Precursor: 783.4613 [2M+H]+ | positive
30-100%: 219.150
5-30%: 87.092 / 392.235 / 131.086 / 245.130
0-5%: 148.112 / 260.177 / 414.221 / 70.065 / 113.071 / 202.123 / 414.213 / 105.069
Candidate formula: C24H29N3O2. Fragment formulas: 392.235 C24H30N3O2+; 219.150 C13H19N2O+; 87.092 C4H11N2+. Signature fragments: 70.065 = pyrrolinium (proline/pyrrolidine immonium). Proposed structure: O=C(NC1CCN(C(=O)CCc2ccccc2)C1)NC1CCC1c1ccccc1. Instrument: Bruker timsTOF Pro 2. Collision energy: 60 eV. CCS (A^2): 277.6.
